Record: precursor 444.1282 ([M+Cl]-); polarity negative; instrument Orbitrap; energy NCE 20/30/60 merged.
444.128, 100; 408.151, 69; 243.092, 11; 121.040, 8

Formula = C23H21F2N3O2
Fragments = 408.151 C23H20F2N3O2-, 121.040 C6H5N2O-
Smiles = Cc1cc(CNC(=O)c2cncc(C(=O)NCc3ccc(F)c(C)c3)c2)ccc1F
